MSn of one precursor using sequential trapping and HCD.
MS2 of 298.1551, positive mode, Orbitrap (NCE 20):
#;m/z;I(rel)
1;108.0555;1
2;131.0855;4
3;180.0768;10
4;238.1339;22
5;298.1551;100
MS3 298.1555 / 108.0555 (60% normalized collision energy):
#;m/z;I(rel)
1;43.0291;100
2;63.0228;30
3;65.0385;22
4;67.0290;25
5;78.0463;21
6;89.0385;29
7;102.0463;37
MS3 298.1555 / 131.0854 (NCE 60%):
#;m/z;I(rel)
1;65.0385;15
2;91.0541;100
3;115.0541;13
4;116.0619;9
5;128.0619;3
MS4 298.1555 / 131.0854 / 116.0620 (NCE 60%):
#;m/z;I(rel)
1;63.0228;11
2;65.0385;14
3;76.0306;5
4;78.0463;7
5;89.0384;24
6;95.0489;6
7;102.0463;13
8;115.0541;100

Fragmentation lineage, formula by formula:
C17H20N3O2+, minus C12H14O2 gives C5H6N3+
C17H20N3O2+, minus C7H9N3O2 gives C10H11+, minus CH3 gives C9H8+
adduct: [M+H]+
formula: C17H19N3O2
smiles: COC(=O)c1cc(C)nc(N2CCC(c3ccccc3)C2)n1
